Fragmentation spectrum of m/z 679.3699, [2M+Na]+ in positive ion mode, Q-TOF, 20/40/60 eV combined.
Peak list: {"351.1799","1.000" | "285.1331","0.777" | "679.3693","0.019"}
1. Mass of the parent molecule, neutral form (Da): 328.1899
2. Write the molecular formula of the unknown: C18H24N4O2
3. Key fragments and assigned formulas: 351.1799 C18H24N4NaO2+; 285.1331 C13H18N4NaO2+
4. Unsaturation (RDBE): 9
5. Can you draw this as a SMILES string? Cn1ccnc(N2CCCC(NC(=O)C3CC4C=CC3C4)C2)c1=O
